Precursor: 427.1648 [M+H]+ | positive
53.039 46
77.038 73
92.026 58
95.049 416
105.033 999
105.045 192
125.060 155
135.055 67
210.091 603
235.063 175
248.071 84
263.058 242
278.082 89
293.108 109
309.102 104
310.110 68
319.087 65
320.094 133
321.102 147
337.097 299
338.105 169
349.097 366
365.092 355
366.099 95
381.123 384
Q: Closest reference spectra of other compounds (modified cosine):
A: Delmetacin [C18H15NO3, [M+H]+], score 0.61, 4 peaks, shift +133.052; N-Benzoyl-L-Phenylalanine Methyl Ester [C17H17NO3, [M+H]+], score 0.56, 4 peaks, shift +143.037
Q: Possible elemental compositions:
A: C26H22N2O4 (-1.0 ppm), C17H24FN6O4P (-1.3 ppm), C16H28F5O5P (-4.5 ppm); 97 CHNOPSFCl formulas within 5 ppm
Q: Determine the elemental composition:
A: C26H22N2O4
Q: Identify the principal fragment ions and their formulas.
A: 381.123 C24H17N2O3+, 365.092 C23H13N2O3+, 349.097 C23H13N2O2+, 105.033 C7H5O+, 95.049 C6H7O+
Q: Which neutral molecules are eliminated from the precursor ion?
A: C2H6O (ethanol) to 381.123
Q: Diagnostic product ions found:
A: 105.033 = benzoyl
Q: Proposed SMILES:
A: CCOC(=O)c1nn(-c2cccc(OC)c2)c(-c2ccccc2)c1C(=O)c1ccccc1
Q: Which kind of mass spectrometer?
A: Orbitrap ID-X
Q: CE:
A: NCE 60%
